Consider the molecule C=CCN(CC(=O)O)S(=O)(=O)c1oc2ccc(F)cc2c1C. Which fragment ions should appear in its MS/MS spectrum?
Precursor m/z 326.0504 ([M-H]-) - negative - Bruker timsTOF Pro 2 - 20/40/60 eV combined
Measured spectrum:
strong (>30%): 121.046 149.041 213.003
medium (5-30%): 101.040 165.036 268.045 326.051
weak (<5%): 137.041 218.099
CCS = 168.7
